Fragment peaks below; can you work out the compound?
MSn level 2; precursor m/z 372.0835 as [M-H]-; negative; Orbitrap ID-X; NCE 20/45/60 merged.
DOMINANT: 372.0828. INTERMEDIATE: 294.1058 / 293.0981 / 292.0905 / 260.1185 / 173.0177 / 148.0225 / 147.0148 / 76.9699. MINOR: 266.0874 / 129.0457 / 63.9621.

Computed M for [M-H]-: 372.0835 + 1.0073 = 373.0908
Only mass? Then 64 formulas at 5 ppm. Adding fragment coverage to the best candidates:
C15H17F2N3O4S 0.0 ppm, 100%
C9H18F2N7O3PS +2.7 ppm, 100%
C18H19N3O2S2 -2.9 ppm, 100%
Tied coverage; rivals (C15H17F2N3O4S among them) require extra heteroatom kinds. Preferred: C18H19N3O2S2, -2.9 ppm, RDBE 11.
Taking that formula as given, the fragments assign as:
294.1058 C17H16N3S-, loss of CH2O2S
293.0981 C17H15N3S-, loss of CH3O2S
292.0905 C17H14N3S-, loss of CH4O2S
173.0177 C9H5N2S-, loss of C9H13NO2S
76.9699 CHO2S-, loss of C17H17N3S
ID: CCCc1cc(-c2nc(-c3ccc(NS(C)(=O)=O)cc3)cs2)ccn1  FORMULA: C18H19N3O2S2
